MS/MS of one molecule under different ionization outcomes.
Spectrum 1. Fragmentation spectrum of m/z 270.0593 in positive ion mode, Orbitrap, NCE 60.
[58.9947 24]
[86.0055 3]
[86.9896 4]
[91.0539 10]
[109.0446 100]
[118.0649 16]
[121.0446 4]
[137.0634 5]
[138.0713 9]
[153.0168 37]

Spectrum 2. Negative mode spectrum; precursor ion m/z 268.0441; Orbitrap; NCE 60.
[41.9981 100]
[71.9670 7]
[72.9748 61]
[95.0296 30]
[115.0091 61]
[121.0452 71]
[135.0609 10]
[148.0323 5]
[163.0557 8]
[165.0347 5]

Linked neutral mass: 269.0520 from 270.0593 as [M+H]+, 269.0514 from 268.0441 as [M-H]-
Formula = C12H12FNO3S
Fragments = from the [M+H]+ precursor, 153.0168 C8H6FS+; 118.0649 C8H8N+; 109.0446 C7H6F+; 91.0539 C7H7+; 58.9947 C2H3S+
Smiles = O=C(O)C1CSC(Cc2ccc(F)cc2)C(=O)N1
